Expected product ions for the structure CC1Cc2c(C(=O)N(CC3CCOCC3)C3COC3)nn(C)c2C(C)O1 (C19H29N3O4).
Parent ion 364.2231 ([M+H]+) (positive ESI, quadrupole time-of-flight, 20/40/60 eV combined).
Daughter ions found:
```
- {364.2238, 100.0} C19H30N3O4+
- {193.0979, 94.7} C10H13N2O2+
- {149.0716, 49.0} C8H9N2O+
- {266.1506, 8.5} C13H20N3O3+
- {192.1138, 7.5} C10H14N3O+
- {99.0809, 6.2} C6H11O+
- {148.0879, 4.2} C8H10N3+
- {154.1238, 3.4} C9H16NO+
```
Ion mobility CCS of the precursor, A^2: 191.1
